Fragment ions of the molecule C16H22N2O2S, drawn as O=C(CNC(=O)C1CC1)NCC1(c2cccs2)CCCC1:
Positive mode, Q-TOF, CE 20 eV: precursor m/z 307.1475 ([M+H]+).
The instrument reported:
m/e          rel. int.
-------------------------
165.0741     100
182.1003     94
126.0559     27
97.0114      20
239.1218     15
98.0609      11
307.1479     9
289.1382     5
